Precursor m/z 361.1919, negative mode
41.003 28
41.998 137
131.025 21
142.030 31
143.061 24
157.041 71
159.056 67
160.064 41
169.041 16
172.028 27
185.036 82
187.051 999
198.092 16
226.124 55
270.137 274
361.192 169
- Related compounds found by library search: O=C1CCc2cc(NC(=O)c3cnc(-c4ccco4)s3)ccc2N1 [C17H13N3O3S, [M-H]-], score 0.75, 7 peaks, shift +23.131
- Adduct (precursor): [M-H]-
- Formulas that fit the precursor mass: C23H26N2O2 (-0.7 ppm), C15H30N4O4S (+1.1 ppm), C16H31F4O2P (-1.7 ppm), C16H26N8S (-2.6 ppm), C12H29ClF2N6O2 (-4.6 ppm); 21 CHNOPSFCl formulas within 5 ppm
- What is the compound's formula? C23H26N2O2
- Label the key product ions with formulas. 270.137 C16H18N2O2-, 226.124 C15H16NO-, 187.051 C10H7N2O2-, 185.036 C10H5N2O2-, 160.064 C9H8N2O-, 159.056 C9H7N2O-, 157.041 C9H5N2O-, 41.998 CNO-
- Record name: N-(1-benzyl-2-oxo-1,2,3,4-tetrahydroquinolin-6-yl)cyclohexanecarboxamide
- Connectivity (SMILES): O=C(Nc1ccc2c(c1)CCC(=O)N2Cc1ccccc1)C1CCCCC1
- Which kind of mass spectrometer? Orbitrap ID-X, MSn scans merged into one pseudo-MS2
- CE: stepped or merged NCE 20/40/45/60
